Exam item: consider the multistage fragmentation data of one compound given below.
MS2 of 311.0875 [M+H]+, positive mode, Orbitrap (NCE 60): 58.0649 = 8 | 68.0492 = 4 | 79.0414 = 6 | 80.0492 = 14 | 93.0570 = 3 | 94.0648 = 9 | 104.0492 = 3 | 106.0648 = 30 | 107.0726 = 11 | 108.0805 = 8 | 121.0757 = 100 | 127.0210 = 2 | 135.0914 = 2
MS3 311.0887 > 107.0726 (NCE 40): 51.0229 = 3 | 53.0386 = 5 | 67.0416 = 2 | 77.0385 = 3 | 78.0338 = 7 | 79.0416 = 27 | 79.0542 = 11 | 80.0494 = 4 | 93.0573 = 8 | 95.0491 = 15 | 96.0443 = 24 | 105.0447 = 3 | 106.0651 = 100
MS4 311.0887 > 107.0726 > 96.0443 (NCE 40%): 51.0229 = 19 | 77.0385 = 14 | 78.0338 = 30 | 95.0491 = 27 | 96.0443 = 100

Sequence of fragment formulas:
C14H19N2O2S2+ -(C7H10NO2S2)-> C7H9N+
Question: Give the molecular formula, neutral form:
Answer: C14H18N2O2S2
Question: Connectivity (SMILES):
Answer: c1(S(=O)(=O)N(C)C(C)c2cccnc2)cc(C)c(C)s1
